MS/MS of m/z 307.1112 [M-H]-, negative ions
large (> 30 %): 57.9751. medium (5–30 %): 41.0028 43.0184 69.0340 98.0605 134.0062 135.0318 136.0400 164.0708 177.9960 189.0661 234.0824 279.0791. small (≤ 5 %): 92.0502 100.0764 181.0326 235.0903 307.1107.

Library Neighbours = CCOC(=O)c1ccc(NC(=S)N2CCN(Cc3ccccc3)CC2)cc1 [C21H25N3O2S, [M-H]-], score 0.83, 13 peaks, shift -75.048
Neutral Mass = 308.1195
Candidate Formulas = C10H21ClN6OS (-0.4 ppm), C15H20N2O3S (-3.2 ppm), C9H19F3N2O6 (-3.4 ppm), C15H17FN2O4 (+4.0 ppm), C15H17F5O (-4.8 ppm); 21 CHNOPSFCl formulas within 5 ppm
Formula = C15H20N2O3S
Fragments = 234.0824 C12H14N2OS-, 177.9960 C8H4NO2S-, 164.0708 C9H10NO2-, 135.0318 C7H5NO2-, 134.0062 C7H4NS-, 98.0605 C5H8NO-, 57.9751 CNS-, 41.0028 C2HO-
Smiles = CCOC(=O)c1ccc(NC(=S)N2CCC(O)CC2)cc1
Instrument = Orbitrap ID-X
Collision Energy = 60% (normalized)
